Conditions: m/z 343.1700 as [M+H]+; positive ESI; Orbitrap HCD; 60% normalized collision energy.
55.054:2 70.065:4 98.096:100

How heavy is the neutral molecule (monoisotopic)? 342.1627. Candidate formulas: C17H22N6S (+0.2 ppm), C14H31O5PS (-0.8 ppm), C14H20F2N6O2 (+3.3 ppm); 26 CHNOPSFCl formulas within 5 ppm. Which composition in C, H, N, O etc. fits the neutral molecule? C17H22N6S. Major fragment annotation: 98.096 C6H12N+, 70.065 C4H8N+. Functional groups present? tertiary amine, aniline nitrogen, benzene ring, piperidine. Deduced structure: CN(C)c1cccc(-c2nn3c(CN4CCCCC4)nnc3s2)c1.
